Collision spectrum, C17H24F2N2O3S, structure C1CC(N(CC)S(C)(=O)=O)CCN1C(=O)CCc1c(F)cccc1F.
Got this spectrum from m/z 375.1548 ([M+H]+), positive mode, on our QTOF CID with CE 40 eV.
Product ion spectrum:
84.081 1.000 C5H10N+
101.039 0.020 C8H5+
121.045 0.043 C8H6F+
127.036 0.032 C7H5F2+
141.052 0.466 C8H7F2+
169.046 0.021 C9H7F2O+
198.074 0.024
252.120 0.108 C14H16F2NO+
